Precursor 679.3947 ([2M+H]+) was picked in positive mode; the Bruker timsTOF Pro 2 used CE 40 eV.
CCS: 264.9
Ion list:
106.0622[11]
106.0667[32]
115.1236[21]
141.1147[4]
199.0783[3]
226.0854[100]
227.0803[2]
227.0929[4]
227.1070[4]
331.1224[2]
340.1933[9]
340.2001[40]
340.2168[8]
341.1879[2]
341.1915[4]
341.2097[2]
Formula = C20H25N3O2
Fragments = 115.1236 C6H15N2+, 106.0667 C7H8N+
Smiles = C(=O)(Nc1ccc(CN2CCN(CC)CC2)cc1)c1ccccc1O
